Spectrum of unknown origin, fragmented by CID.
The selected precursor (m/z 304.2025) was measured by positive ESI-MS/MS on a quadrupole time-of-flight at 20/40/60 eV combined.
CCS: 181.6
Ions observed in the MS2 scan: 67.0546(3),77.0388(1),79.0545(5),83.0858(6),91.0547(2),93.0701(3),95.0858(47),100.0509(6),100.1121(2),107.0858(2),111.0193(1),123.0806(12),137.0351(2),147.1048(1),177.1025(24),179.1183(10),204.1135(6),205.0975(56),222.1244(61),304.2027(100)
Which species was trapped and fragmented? [M+H]+. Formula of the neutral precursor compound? C17H25N3O2. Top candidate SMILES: O=C(Cc1noc(C2CC3CCC2C3)n1)NC1CCCCC1.
